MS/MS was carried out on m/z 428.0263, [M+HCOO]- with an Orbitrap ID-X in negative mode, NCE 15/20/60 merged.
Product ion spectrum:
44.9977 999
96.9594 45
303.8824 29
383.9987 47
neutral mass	383.0281
formula	C15H15BrFN3O3
smiles	CCc1nnc(C2CC(O)CN2C(=O)c2cc(F)cc(Br)c2)o1
